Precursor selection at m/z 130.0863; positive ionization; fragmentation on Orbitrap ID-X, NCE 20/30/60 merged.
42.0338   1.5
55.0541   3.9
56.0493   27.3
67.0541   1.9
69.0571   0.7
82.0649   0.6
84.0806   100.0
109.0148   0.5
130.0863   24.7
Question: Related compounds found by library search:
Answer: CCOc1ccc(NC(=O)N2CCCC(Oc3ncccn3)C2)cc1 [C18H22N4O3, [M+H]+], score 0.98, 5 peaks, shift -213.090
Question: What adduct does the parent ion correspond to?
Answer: [M+H]+
Question: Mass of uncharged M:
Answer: 129.0790
Question: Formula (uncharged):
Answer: C6H11NO2
Question: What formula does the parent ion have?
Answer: C6H12NO2+
Question: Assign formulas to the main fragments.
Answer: 84.0806 C5H10N+; 56.0493 C3H6N+; 55.0541 C4H7+
Question: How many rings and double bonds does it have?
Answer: 2
Question: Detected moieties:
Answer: carboxylic acid, secondary amine, piperidine
Question: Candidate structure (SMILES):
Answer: O=C(O)C1CCCCN1
Question: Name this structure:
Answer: L-pipecolate
